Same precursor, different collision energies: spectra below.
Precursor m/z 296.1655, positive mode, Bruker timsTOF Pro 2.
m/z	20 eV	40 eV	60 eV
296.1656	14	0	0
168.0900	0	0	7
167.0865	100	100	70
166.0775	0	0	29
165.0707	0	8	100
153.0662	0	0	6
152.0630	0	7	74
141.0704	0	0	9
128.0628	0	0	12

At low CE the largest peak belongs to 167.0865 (C13H11+); by high CE, 165.0707 (C13H9+) is largest.
Q: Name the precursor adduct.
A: [M+H]+
Q: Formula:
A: C19H21NO2
Q: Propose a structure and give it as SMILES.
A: O=C(O)C1CCCN(Cc2ccc(-c3ccccc3)cc2)C1
